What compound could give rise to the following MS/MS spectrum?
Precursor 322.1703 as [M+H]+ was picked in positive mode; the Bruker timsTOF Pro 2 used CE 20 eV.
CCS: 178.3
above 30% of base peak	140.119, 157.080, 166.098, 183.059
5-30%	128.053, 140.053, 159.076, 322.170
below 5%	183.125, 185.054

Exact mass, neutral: 321.1623
Which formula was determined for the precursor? C15H24N5OS+
Can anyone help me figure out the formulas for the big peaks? 183.059 C8H11N2OS+; 166.098 C8H12N3O+; 157.080 C7H13N2S+; 140.119 C7H14N3+; 140.053 C7H10NS+
Give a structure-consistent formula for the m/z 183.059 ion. C8H11N2OS+
Neutral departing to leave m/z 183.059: C7H13N3
What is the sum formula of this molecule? C15H23N5OS
How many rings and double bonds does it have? 7
Detected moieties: urea, pyrazole, thiazole
Putative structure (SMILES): CCn1nc(C)c(NC(=O)NCC(C)c2nc(C)cs2)c1C
Proper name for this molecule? 3-(1-ethyl-3,5-dimethyl-1H-pyrazol-4-yl)-1-[2-(4-methyl-1,3-thiazol-2-yl)propyl]urea
